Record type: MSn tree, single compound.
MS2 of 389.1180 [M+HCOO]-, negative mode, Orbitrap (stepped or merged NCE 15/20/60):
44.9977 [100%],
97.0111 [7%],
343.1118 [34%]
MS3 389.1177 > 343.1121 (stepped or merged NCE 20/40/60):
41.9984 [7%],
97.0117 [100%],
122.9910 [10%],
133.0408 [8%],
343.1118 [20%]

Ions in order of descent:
C19H21N2O5S- -(CH2O2)-> C18H19N2O3S-
{"formula": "C18H20N2O3S", "smiles": "COc1ccc(N2CC(CNC(=O)Cc3cccs3)CC2=O)cc1"}
